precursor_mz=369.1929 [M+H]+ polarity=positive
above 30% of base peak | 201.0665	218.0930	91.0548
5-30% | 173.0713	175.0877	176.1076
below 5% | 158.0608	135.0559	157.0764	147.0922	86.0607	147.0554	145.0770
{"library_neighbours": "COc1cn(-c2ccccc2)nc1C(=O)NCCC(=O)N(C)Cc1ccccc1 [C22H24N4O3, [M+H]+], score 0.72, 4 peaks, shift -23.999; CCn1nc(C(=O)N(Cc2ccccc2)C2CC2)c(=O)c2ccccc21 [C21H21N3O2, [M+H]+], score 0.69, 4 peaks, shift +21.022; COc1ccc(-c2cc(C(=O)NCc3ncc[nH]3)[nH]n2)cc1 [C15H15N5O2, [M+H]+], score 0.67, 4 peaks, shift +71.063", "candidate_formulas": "C20H24N4O3 (+2.1 ppm), C15H24F4N4O2 (+5.7 ppm), C19H28O7 (+5.8 ppm), C10H25ClF4N8 (+8.0 ppm); 59 CHNOPSFCl formulas within 10 ppm", "formula": "C20H24N4O3", "fragments": "218.0930 C11H12N3O2+, 201.0665 C11H9N2O2+, 175.0877 C10H11N2O+, 173.0713 C10H9N2O+, 91.0548 C7H7+", "diagnostic_ions": "91.0548 = benzyl/tropylium", "groups": "amide, tertiary amine, urea, benzene ring, morpholine", "smiles": "NC(=O)Nc1cccc(NC(=O)CC2CN(Cc3ccccc3)CCO2)c1", "instrument": "Bruker timsTOF Pro 2", "collision_energy": "40 eV", "ccs": "181.2"}
